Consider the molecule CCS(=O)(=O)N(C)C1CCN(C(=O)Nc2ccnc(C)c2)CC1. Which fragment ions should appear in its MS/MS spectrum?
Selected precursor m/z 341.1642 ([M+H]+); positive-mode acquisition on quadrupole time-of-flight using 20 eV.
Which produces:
Medium [5–30 %]: 84.0819 [C5H10N+] | Strong [> 30 %]: 341.1649 [C15H25N4O3S+] / 135.0558 [C7H7N2O+] / 207.1169 [C8H19N2O2S+]
CCS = 178.9
